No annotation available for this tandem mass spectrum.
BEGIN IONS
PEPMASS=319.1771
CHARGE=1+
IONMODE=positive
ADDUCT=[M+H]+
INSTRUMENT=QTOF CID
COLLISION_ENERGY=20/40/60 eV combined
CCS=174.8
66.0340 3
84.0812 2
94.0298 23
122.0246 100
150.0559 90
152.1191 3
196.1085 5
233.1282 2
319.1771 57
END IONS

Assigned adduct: [M+H]+. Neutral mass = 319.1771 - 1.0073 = 318.1698 Da.
Neutral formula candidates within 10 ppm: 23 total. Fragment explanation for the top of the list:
C9H22N10OS -0.2 ppm, 100%
C16H22N4O3 +2.0 ppm, 100%
C11H23ClN8O +4.7 ppm, 100%
C10H23N8O2P +5.2 ppm, 100%
C9H19FN10O2 +6.8 ppm, 100%
Parsimony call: C16H22N4O3 (+2.0 ppm, RDBE 8) beats C9H22N10OS, which covers the fragments equally but needs more heteroatom kinds.
Assigned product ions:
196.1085 C9H14N3O2+, loss of C7H9NO
152.1191 C8H14N3+, loss of C8H9NO3
150.0559 C8H8NO2+, loss of C8H15N3O
122.0246 C6H4NO2+, loss of C10H19N3O
94.0298 C5H4NO+, loss of C11H19N3O2
Likely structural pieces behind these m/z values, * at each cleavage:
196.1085 *C(=O)N1CCCC(N2CCNC2=O)C1
150.0559 *C(=O)c1ccc(OCC)nc1
122.0246 *Oc1ccc(C(*)=O)cn1
94.0298 *Oc1ccc(*)cn1
Identified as 1-[1-(6-ethoxypyridine-3-carbonyl)piperidin-3-yl]imidazolidin-2-one (C16H22N4O3); SMILES: CCOc1ccc(C(=O)N2CCCC(N3CCNC3=O)C2)cn1
